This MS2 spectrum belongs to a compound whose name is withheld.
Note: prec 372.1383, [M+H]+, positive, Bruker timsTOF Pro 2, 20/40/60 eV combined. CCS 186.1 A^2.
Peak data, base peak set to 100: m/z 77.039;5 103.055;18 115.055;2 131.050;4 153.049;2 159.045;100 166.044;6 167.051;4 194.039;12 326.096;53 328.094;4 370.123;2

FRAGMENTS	326.096 C17H16N3O2S+, 194.039 C8H8N3OS+, 166.044 C7H8N3S+, 159.045 C10H7O2+, 131.050 C9H7O+, 103.055 C8H7+, 77.039 C6H5+
DIAGNOSTIC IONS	77.039 = phenyl
FORMULA	C19H21N3O3S
RDBE	11
GROUPS	amide, benzene ring, piperazine, furan, thiazole
SMILES	C1CN(c2nccs2)CCN1C(=O)c1oc2ccccc2c1COCC
